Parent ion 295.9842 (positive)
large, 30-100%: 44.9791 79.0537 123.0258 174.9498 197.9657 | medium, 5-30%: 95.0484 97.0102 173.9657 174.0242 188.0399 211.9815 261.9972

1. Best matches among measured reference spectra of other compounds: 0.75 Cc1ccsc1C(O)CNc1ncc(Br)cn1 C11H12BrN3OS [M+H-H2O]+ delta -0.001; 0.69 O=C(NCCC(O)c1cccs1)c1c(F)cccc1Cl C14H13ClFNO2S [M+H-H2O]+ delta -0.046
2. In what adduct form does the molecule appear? [M+H-H2O]+
3. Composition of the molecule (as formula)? C11H12BrN3OS
4. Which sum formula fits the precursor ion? C11H11BrN3S+
5. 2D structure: CC(O)(CNc1ncc(Br)cn1)c1cccs1
6. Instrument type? Orbitrap ID-X
7. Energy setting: NCE 60
